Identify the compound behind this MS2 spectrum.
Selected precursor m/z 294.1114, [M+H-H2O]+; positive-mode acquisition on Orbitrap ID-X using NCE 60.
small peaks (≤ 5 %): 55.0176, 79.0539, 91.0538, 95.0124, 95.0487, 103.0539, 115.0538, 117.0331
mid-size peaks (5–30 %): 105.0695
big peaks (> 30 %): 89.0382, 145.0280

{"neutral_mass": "311.1158", "fragments": "145.0280 C9H5O2+; 105.0695 C8H9+; 89.0382 C7H5+", "formula": "C18H17NO4", "rdbe": "11", "smiles": "O=C(NCC(O)(c1ccco1)C1CC1)c1cc2ccccc2o1"}
